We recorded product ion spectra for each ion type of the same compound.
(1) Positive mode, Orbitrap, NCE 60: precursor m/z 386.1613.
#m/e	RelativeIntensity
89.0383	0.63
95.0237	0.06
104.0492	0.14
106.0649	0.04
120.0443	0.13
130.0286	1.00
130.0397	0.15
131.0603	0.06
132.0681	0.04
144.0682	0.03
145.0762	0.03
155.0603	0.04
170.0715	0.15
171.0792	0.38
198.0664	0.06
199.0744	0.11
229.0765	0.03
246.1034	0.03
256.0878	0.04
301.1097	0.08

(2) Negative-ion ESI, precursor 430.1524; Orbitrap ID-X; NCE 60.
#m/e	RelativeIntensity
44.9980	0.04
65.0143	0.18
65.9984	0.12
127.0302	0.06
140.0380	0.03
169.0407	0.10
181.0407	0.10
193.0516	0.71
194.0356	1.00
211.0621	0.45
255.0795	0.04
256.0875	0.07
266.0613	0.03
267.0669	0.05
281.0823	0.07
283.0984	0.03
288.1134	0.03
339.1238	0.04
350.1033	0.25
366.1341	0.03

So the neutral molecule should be 385.1540 from 386.1613 as [M+H]+; 385.1542 from 430.1524 as [M+HCOO]-.
Formula: C22H19N5O2
Fragments: from the [M+H]+ precursor, 171.0792 C10H9N3+; 170.0715 C10H8N3+; 130.0286 C8H4NO+; 104.0492 C7H6N+; 89.0383 C7H5+
Smiles: Nc1c(C(=O)c2cccc(C#N)c2)cnn1-c1cc(C(=O)NC2CC2)ccc1C
Name: Acumapimod
